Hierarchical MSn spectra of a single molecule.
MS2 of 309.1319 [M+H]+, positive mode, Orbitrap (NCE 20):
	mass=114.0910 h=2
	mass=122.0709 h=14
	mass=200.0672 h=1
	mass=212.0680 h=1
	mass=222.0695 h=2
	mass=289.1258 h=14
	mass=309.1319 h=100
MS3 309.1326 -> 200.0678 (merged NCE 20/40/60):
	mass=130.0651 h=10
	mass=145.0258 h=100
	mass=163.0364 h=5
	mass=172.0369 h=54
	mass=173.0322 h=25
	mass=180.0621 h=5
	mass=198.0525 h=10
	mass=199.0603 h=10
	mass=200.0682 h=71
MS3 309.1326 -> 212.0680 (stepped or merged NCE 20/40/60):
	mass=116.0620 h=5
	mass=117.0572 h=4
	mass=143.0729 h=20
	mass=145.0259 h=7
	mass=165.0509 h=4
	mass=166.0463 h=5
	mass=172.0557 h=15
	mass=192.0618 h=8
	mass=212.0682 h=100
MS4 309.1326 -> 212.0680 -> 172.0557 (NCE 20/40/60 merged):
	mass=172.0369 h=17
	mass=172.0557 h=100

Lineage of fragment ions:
C15H16F3N4+ -(C5H7N3)-> C10H9F3N+
C15H16F3N4+ -(C4H7N3)-> C11H9F3N+ -(F2H2)-> C11H7FN+
Formula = C15H15F3N4
Smiles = FC(F)(F)c1cccc(N2CCN(c3cnccn3)CC2)c1
